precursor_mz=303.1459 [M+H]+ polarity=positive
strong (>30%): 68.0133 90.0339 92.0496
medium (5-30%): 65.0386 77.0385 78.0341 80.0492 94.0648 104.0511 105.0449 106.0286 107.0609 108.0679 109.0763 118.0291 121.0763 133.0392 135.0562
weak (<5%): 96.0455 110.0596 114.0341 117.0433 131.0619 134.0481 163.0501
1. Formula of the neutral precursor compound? C15H18N4O3
2. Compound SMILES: CNC(=O)Nc1cccc(NC(=O)c2cc(C(C)C)no2)c1
3. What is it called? N-{3-[(methylcarbamoyl)amino]phenyl}-3-(propan-2-yl)-1,2-oxazole-5-carboxamide
4. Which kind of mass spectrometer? Bruker timsTOF Pro 2
5. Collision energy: 60 eV
6. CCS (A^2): 181.0
